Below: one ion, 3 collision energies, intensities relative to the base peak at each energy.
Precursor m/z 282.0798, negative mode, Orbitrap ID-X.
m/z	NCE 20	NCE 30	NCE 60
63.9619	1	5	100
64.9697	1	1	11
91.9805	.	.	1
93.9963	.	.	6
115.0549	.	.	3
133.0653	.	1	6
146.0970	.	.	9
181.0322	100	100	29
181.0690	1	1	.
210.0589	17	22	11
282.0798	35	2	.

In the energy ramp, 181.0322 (C9H9O2S-) starts as the base peak and 63.9619 (O2S-) ends as it.
ADDUCT: [M-H]-
FORMULA: C13H17NO4S
SMILES: c1(S(=O)(=O)N(C)C(C)C(=O)O)ccc2c(c1)CCC2
